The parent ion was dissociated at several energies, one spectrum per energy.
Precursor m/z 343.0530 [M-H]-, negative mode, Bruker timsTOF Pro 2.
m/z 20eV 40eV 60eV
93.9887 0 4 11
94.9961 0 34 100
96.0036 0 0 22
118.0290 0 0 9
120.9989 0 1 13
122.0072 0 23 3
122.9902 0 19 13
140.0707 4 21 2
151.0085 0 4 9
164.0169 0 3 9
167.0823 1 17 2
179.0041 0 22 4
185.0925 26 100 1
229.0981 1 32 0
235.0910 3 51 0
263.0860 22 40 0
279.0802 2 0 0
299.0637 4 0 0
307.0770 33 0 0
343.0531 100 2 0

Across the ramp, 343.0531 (C14H16ClN2O4S-) is the base peak at the low end and 94.9961 (C5H3S-) at the high end.
{"fragments": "307.0770 C14H15N2O4S-, 263.0860 C13H15N2O2S-, 235.0910 C12H15N2OS-, 185.0925 C8H13N2O3-, 167.0823 C8H11N2O2-, 140.0707 C7H10NO2-, 122.9902 C6H3OS-, 122.0072 C6H4NS-", "formula": "C14H17ClN2O4S", "smiles": "O=C(O)CN1CCCCC(NC(=O)Cc2ccc(Cl)s2)C1=O", "name": "2-{3-[2-(5-chlorothiophen-2-yl)acetamido]-2-oxoazepan-1-yl}acetic acid"}
